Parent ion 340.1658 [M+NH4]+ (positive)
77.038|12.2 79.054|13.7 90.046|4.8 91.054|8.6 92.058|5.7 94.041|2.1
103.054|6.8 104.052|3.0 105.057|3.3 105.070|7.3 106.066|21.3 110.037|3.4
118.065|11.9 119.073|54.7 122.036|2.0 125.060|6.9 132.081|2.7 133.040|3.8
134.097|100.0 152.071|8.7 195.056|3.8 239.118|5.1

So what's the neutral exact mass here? 322.1317. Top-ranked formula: C19H18N2O3. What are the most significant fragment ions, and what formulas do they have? 134.097 C9H12N+, 119.073 C8H9N+, 106.066 C7H8N+. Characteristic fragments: 91.054 = benzyl/tropylium; 77.038 = phenyl. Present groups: ester, amide, benzene ring, indole. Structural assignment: CCOC(=O)C(NC(=O)c1cccc2cc[nH]c12)c1ccccc1. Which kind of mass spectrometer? Bruker timsTOF Pro 2. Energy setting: 60 eV. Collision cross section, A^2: 180.0.
